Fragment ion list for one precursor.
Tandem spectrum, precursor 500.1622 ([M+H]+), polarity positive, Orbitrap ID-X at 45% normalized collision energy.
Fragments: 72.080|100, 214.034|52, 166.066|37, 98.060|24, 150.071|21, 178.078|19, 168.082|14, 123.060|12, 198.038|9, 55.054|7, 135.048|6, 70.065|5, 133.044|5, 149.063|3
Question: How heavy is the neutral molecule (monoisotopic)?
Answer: 499.1553
Question: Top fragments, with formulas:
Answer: 214.034 C9H9FNO2S+; 98.060 C5H8NO+; 72.080 C4H10N+
Question: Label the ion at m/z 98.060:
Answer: C5H8NO+
Question: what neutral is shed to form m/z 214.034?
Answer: C14H17F3N2O
Question: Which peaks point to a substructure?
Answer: 70.065 = pyrrolinium (proline/pyrrolidine immonium)
Question: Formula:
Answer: C23H25F4N3O3S
Question: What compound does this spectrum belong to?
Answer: PFI-2
Question: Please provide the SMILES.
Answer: O=C(C(Cc1cccc(C(F)(F)F)c1)NS(=O)(=O)c1cc(F)c2c(c1)CCNC2)N1CCCC1
